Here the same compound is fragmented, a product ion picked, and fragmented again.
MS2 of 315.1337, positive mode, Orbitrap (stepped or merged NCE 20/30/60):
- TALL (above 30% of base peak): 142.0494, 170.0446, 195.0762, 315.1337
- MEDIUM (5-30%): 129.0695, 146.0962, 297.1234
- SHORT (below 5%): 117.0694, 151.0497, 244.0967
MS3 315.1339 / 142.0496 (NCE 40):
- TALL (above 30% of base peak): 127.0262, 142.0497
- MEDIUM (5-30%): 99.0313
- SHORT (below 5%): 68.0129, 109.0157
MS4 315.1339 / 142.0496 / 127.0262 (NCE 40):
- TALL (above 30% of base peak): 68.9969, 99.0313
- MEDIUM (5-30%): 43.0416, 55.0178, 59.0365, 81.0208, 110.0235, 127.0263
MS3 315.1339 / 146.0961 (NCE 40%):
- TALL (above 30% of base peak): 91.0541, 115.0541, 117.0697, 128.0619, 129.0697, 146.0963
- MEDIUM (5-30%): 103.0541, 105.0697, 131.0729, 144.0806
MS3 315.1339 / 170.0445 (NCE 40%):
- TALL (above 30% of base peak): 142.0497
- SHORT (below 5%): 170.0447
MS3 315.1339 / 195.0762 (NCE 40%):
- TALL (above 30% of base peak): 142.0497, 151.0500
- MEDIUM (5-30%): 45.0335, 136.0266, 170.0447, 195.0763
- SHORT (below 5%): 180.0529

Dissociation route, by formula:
C17H19N2O4+, minus C7H7NO4 gives C10H12N+
C17H19N2O4+, minus C8H8O gives C9H11N2O3+
Which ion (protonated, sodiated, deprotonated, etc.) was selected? [M+H]+. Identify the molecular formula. C17H18N2O4. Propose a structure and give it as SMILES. COc1c[nH]c(C(=O)N2CCOC(c3ccccc3)C2)cc1=O.
